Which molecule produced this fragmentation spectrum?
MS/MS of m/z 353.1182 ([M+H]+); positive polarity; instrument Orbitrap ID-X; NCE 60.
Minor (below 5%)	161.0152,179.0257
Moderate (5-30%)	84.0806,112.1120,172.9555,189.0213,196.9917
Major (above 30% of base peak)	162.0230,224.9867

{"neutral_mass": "352.1109", "precursor_ion": "C18H23Cl2N2O+", "fragments": "224.9867 C11H7Cl2O+, 196.9917 C10H7Cl2+, 162.0230 C10H7Cl+, 112.1120 C7H14N+, 84.0806 C5H10N+", "formula": "C18H22Cl2N2O", "rdbe": "8", "groups": "secondary amine; tertiary amine; benzene ring; pyrrolidine; furan; aryl chloride", "smiles": "CCN1CCCC1CNCc1ccc(-c2cc(Cl)ccc2Cl)o1"}
